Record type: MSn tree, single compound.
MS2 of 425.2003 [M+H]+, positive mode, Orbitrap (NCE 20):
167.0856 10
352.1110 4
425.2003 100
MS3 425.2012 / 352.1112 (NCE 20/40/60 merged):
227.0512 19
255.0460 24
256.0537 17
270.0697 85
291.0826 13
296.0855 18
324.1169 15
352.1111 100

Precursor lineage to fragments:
C23H29N4O2S+, minus C4H11N gives C19H18N3O2S+
Neutral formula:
C23H28N4O2S
Candidate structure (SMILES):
CCN(CC)C(=O)C1CCN(c2nc3ccc(-c4cccc(OC)c4)nc3s2)CC1
Library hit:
N,N-DIETHYL-1-[5-(3-METHOXYPHENYL)-[1,3]THIAZOLO[5,4-B]PYRIDIN-2-YL]PIPERIDINE-4-CARBOXAMIDE
